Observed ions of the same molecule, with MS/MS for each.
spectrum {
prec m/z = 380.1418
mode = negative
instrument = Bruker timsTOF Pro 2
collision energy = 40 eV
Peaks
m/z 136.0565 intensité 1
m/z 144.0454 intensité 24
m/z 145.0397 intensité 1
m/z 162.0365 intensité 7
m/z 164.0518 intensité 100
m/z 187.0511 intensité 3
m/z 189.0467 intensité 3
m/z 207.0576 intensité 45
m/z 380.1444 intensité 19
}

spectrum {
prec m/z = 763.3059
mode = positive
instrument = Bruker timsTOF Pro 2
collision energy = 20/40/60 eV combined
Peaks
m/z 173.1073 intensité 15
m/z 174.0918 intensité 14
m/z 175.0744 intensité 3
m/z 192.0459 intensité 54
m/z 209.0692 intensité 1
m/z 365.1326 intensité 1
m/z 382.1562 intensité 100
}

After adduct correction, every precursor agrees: 381.1491 from 380.1418 as [M-H]-; 381.1493 from 763.3059 as [2M+H]+.
formula: C21H20FN3O3
fragments: from the [M-H]- precursor, 207.0576 C10H8FN2O2-; 164.0518 C9H7FNO-; 162.0365 C9H5FNO-; 144.0454 C9H6NO-
smiles: O=C1CCc2cc(C(=O)NC3CCC(=O)NC3c3ccccc3)c(F)cc2N1
